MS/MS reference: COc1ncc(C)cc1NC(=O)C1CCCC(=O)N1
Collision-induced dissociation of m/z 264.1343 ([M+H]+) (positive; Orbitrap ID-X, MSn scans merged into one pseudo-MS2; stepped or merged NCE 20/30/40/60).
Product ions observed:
strong (>30%): 55.0177 [C3H3O+] 95.0603 [C5H7N2+] 98.0598 [C5H8NO+] 124.0630 [C6H8N2O+] 139.0866 [C7H11N2O+]
medium (5-30%): 68.0494 [C4H6N+] 70.0649 [C4H8N+] 81.0447 [C4H5N2+] 96.0444 [C5H6NO+] 96.0681 [C5H8N2+] 188.0818 [C10H10N3O+] 232.1082 [C12H14N3O2+] 264.1345 [C13H18N3O3+]
weak (<5%): 54.0338 [C3H4N+] 55.0541 [C4H7+] 69.0573 [C4H7N+]
